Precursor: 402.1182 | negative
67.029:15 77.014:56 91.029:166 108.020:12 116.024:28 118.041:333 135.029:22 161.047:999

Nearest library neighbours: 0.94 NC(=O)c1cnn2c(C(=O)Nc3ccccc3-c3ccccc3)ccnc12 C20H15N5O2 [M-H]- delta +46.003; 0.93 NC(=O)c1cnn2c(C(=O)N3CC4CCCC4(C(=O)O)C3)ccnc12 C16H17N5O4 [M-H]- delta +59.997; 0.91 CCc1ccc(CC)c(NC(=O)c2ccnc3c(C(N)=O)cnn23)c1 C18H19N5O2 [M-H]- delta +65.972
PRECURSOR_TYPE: [M-H]-
Formulas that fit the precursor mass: C19H16F3N5O2 (-0.3 ppm), C15H23FN5O3PS (+2.9 ppm), C14H23F2NO10 (-8.7 ppm), C16H28ClF2NO2S2 (+9.1 ppm); 149 CHNOPSFCl formulas within 10 ppm
Elemental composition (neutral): C19H16F3N5O2
Structure, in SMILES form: NC(=O)c1cnn2c(C(=O)NC3(c4cccc(C(F)(F)F)c4)CCC3)ccnc12
Instrument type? Bruker timsTOF Pro 2
CE: 60 eV
CCS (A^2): 203.3
